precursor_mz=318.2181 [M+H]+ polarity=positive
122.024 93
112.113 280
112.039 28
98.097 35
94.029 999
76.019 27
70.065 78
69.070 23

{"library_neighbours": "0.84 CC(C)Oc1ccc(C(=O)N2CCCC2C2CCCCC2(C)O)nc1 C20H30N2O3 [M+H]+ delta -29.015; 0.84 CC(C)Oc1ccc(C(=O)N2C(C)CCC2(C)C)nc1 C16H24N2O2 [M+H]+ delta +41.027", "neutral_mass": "317.2103", "formula": "C18H27N3O2", "name": "2-{3-[(4-methylpiperidin-1-yl)methyl]piperidine-1-carbonyl}pyridin-4-ol", "smiles": "O=C(c1cc(O)ccn1)N1CCCC(CN2CCC(C)CC2)C1", "instrument": "Bruker timsTOF Pro 2", "collision_energy": "60 eV", "ccs": "176.8"}
